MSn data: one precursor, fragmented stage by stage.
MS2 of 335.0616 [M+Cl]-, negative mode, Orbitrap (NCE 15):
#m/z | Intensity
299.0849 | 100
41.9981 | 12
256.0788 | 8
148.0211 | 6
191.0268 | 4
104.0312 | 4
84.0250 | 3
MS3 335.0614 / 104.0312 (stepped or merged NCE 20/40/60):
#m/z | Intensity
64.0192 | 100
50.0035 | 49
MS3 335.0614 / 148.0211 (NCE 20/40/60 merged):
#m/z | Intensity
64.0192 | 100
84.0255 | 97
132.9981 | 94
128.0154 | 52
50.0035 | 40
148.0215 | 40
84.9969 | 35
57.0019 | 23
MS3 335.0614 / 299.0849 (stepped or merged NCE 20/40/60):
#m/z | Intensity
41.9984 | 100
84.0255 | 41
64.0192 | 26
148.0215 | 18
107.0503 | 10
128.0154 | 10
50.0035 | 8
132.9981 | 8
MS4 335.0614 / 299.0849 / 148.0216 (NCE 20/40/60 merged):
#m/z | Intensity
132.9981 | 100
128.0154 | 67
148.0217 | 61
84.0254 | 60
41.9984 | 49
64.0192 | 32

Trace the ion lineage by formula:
C13H14ClF2N2O4-, minus C9H10ClNO4 gives C4H4F2N-
C13H14ClF2N2O4-, minus C8H10ClNO2 gives C5H4F2NO2-
C13H14ClF2N2O4-, minus ClH gives C13H13F2N2O4-, minus C8H9NO2 gives C5H4F2NO2-
Write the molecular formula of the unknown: C13H14F2N2O4. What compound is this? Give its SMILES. NC(=O)C(F)(F)C1(O)CN(C(=O)OCc2ccccc2)C1.
